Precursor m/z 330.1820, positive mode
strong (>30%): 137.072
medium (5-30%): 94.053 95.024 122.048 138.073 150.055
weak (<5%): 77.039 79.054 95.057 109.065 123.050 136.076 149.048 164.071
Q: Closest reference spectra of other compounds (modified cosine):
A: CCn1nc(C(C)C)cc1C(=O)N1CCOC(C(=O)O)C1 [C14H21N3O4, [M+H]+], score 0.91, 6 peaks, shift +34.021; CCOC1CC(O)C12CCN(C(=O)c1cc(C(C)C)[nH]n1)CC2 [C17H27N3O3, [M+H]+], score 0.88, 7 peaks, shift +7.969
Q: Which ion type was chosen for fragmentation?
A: [M+H]+
Q: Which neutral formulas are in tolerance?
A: C9H25FN7O3P (+2.0 ppm), C18H23N3O3 (+2.4 ppm), C13H24ClN7O (+5.0 ppm), C11H28FN5OS2 (+8.5 ppm), C23H23NO (-9.8 ppm); 36 CHNOPSFCl formulas within 10 ppm
Q: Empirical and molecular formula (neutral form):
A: C18H23N3O3
Q: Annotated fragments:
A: 150.055 C8H8NO2+, 149.048 C8H7NO2+, 137.072 C7H9N2O+, 122.048 C6H6N2O+, 94.053 C5H6N2+
Q: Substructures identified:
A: amide; methoxy; benzene ring; pyrazole
Q: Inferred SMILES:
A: CCn1nc(C(C)C)cc1C(=O)N1CCOc2ccc(OC)cc21
Q: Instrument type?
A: Bruker timsTOF Pro 2
Q: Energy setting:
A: 60 eV
Q: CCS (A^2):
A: 176.2
